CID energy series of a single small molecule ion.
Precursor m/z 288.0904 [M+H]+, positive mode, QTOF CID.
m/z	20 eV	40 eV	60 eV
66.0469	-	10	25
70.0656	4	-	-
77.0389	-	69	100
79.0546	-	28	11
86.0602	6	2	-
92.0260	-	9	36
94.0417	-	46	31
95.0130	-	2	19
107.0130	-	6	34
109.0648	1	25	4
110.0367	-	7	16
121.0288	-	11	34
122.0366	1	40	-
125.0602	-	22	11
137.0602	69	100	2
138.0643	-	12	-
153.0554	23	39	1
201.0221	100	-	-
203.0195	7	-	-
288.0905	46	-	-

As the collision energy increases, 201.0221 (C8H9O4S+) gives way to 77.0389 (C6H5+) as the dominant ion.
formula: C12H17NO5S
smiles: COc1ccc(S(=O)(=O)N2CC(CO)C2)cc1OC
name: [1-(3,4-dimethoxybenzenesulfonyl)azetidin-3-yl]methanol
